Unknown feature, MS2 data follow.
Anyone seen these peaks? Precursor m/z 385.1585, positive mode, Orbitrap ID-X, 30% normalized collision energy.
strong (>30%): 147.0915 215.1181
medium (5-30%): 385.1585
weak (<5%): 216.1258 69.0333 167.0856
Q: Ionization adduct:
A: [M+H]+
Q: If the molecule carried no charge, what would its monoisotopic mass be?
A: 384.1508
Q: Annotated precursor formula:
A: C21H25N2O3S+
Q: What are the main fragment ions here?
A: 216.1258 C13H16N2O+, 215.1181 C13H15N2O+, 147.0915 C9H11N2+
Q: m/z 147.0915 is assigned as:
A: C9H11N2+
Q: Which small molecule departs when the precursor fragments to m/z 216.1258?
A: C8H9O2S
Q: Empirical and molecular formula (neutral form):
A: C21H24N2O3S
Q: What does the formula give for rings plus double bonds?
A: 11
Q: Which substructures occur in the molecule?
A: amide, aniline nitrogen, sulfonamide, benzene ring
Q: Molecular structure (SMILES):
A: Cc1ccc(S(=O)(=O)Nc2ccc3c(c2)CCCN3C(=O)C2CC2)cc1C
